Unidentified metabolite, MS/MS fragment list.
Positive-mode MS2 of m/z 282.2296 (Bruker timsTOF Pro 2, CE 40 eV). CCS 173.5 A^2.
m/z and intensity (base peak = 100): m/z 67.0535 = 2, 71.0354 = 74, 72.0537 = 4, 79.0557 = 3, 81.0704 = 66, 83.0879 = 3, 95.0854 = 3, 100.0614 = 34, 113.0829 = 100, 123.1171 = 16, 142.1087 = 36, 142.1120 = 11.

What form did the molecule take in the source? [M+H]+. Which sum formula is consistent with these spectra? C14H27N5O. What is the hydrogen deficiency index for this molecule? 4. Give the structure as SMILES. CCCn1nnnc1CNC(C)(CO)C1CCCCC1.
